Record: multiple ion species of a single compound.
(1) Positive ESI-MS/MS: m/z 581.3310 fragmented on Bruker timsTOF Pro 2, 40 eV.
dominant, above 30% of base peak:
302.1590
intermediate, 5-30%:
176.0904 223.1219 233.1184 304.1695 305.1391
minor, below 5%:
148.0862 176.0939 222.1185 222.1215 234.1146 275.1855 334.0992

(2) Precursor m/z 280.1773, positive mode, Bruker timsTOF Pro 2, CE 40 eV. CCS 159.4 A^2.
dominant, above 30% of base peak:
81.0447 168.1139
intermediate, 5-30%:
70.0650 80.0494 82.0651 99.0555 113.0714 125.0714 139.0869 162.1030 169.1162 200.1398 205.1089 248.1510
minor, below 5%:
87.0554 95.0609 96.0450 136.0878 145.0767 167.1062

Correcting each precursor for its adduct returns 279.1709 from 581.3310 as [2M+Na]+; 279.1700 from 280.1773 as [M+H]+.
- Give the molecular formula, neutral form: C13H21N5O2
- Determine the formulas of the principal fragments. from the [2M+Na]+ precursor, 302.1590 C13H21N5NaO2+, 148.0862 C8H10N3+
- Compound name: rac-(3aR,7aS)-1-(2-methoxyethyl)-5-[(1H-pyrazol-3-yl)methyl]-octahydro-1H-imidazo[4,5-c]pyridin-2-one
- In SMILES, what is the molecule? [nH]1ccc(CN2CCC3C(C2)NC(=O)N3CCOC)n1
